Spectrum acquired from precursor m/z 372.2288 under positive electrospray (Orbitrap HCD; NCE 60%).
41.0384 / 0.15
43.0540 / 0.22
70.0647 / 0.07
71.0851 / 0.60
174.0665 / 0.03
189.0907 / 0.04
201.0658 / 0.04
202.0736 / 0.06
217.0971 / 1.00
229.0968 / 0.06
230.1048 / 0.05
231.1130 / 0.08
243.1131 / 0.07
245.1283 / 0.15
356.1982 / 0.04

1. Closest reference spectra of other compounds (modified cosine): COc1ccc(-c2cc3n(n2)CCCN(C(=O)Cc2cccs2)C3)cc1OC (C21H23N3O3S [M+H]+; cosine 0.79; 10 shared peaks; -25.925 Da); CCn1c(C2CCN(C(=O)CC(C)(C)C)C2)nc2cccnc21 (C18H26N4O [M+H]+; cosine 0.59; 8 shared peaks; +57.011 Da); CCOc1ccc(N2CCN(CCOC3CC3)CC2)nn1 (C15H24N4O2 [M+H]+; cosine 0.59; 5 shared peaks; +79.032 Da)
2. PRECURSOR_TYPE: [M+H]+
3. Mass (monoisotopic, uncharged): 371.2209
4. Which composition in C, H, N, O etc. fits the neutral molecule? C21H29N3O3
5. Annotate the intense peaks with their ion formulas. 245.1283 C14H17N2O2+; 243.1131 C14H15N2O2+; 231.1130 C13H15N2O2+; 217.0971 C12H13N2O2+; 71.0851 C5H11+; 70.0647 C4H8N+; 43.0540 C3H7+; 41.0384 C3H5+
6. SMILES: CCC(CC)C(=O)N1CCCn2nc(-c3ccc(OC)c(OC)c3)cc2C1
7. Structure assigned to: 1-[2-(3,4-DIMETHOXYPHENYL)-4H,5H,6H,7H,8H-PYRAZOLO[1,5-A][1,4]DIAZEPIN-5-YL]-2-ETHYLBUTAN-1-ONE
